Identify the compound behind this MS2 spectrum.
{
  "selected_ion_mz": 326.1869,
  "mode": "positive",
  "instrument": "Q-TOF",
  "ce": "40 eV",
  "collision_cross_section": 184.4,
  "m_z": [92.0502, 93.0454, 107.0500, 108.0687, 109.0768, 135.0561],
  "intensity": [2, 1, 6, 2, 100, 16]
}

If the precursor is [M+H]+, then M = 326.1869 - 1.0073 = 325.1796 Da.
For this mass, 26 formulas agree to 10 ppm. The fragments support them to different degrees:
C12H23N9S -0.3 ppm, 100%
C16H24FN3O3 -1.7 ppm, 100%
C19H23N3O2 +1.8 ppm, 100%
C14H24ClN7 +4.5 ppm, 100%
Coverage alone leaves C19H23N3O2 and C12H23N9S tied. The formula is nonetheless C19H23N3O2 (+1.8 ppm, RDBE 10).
The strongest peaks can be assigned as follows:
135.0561 C7H7N2O+, loss of C12H17NO
109.0768 C6H9N2+, loss of C13H15NO2
107.0500 C7H7O+, loss of C12H17N3O
Give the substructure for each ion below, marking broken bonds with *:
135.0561 *C(=O)Nc1ccncc1C
109.0768 *Nc1ccncc1C
107.0500 *Cc1ccccc1O*
Identified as c1(OC2CCCC2)ccccc1CNC(=O)Nc1ccncc1C (molecular formula C19H23N3O2).
